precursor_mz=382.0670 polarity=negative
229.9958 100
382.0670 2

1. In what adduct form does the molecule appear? [M-H]-
2. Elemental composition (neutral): C16H15F2N3O4S
3. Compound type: Sulfinylbenzimidazoles
4. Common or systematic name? pantoprazole
5. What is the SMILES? c1cc(OC(F)F)cc2[nH]c([S+]([O-])Cc3nccc(OC)c3OC)nc12
6. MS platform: Orbitrap ID-X
7. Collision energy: NCE 15
